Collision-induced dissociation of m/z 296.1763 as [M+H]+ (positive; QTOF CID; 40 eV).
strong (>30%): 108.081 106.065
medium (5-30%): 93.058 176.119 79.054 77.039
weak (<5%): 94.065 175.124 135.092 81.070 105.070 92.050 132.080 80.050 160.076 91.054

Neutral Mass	295.1685
Precursor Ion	C18H22N3O+
Fragments	108.081 C7H10N+; 106.065 C7H8N+; 93.058 C6H7N+
Diagnostic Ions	77.039 = phenyl
Formula	C18H21N3O
Rdbe	10
Groups	lactam; tertiary amine; benzene ring; pyridine; piperazine
Smiles	Cc1cncc(CN2CCNC(=O)C2c2ccccc2C)c1
